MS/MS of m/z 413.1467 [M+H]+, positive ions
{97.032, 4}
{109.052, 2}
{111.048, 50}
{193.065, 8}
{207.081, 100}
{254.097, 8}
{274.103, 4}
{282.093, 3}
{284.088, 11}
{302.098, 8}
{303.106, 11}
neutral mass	412.1387
formula	C26H18F2N2O
class	Benzenoids / Anthracenes
smiles	O=C1c2ccccc2C(Cc2ccnc(F)c2)(Cc2ccnc(F)c2)c2ccccc21
instrument	Orbitrap ID-X
collision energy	NCE 60
